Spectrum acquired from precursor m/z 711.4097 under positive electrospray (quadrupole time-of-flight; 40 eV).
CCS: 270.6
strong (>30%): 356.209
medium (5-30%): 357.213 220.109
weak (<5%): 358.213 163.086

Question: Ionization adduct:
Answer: [2M+H]+
Question: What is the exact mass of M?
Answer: 355.2008
Question: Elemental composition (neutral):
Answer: C19H25N5O2
Question: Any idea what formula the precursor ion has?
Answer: C38H51N10O4+
Question: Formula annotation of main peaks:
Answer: 356.209 C19H26N5O2+, 220.109 C11H14N3O2+, 163.086 C9H11N2O+
Question: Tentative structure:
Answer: Cc1nnc(C23CCCC2CN(C(=O)c2c4c(nn2C)CCCC4)C3)o1
